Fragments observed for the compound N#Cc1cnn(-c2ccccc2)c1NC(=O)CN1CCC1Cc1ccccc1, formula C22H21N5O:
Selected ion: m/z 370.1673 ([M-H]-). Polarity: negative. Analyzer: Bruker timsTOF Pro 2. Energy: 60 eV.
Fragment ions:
209.047	100 (C11H5N4O-)
183.068	25 (C10H7N4-)
182.060	16
181.052	13 (C10H5N4-)
133.016	68 (C5HN4O-)
91.018	11 (C6H3O-)
90.010	70 (C4N3-)
65.015	5 (C3HN2-)
